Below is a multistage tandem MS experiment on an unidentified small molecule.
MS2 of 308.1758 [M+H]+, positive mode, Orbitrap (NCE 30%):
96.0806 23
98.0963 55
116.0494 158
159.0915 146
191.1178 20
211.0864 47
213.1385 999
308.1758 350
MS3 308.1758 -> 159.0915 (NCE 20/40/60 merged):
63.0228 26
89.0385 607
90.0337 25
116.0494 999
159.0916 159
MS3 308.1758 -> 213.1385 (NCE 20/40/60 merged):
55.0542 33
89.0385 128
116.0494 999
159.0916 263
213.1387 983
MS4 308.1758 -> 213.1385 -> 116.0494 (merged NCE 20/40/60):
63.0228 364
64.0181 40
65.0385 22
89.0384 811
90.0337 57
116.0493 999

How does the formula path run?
C19H22N3O+ -(C9H11NO)-> C10H11N2+
C19H22N3O+ -(C5H5NO)-> C14H17N2+ -(C6H11N)-> C8H6N+
Q: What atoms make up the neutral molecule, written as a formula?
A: C19H21N3O
Q: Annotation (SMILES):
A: N#Cc1ccc(CN2CCCC(COc3ccncc3)C2)cc1
